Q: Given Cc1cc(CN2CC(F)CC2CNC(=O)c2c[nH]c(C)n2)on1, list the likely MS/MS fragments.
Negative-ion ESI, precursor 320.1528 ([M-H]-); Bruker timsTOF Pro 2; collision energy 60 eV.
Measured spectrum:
strong (>30%): 81.046
medium (5-30%): 80.042 94.033 96.045 107.061 124.051 133.077
weak (<5%): 94.030 106.042 108.030 108.035 136.049
